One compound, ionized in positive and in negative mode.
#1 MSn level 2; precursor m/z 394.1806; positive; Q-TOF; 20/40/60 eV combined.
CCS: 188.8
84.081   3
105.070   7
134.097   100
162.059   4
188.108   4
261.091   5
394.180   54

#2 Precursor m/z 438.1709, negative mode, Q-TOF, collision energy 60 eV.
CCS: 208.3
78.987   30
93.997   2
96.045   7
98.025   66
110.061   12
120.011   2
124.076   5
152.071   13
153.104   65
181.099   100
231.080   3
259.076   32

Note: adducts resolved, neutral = 393.1733 from 394.1806 as [M+H]+; 393.1727 from 438.1709 as [M+HCOO]-.
Formula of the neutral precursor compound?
C19H27N3O4S
Assigned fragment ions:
from the [M+HCOO]- precursor, 181.099 C9H13N2O2-; 153.104 C8H13N2O-; 152.071 C8H10NO2-; 98.025 C4H4NO2-; 78.987 CH3O2S-
Any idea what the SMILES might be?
C1(NC(=O)C2CC(=O)N(c3cccc(C)c3C)C2)CCN(S(C)(=O)=O)CC1
